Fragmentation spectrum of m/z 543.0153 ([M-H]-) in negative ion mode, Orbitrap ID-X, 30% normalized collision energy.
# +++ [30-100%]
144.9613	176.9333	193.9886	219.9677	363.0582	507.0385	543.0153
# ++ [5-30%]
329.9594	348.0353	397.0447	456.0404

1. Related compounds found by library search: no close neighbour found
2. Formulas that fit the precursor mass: C19H7ClF6N8O3 (-1.5 ppm), C22H12N2O15 (-2.2 ppm), C23H17Cl2F3N2O4S (-2.3 ppm), C20H20ClF3O8S2 (-2.7 ppm), C12H22Cl2F4N4O7S2 (-3.2 ppm); 389 CHNOPSFCl formulas within 5 ppm
3. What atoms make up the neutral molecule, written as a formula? C23H17Cl2F3N2O4S
4. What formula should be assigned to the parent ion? C23H16Cl2F3N2O4S-
5. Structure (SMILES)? COc1cc2c(cc1OC)CN(C(=O)c1c(Sc3c(Cl)cccc3Cl)cc(C(F)(F)F)[nH]c1=O)C2
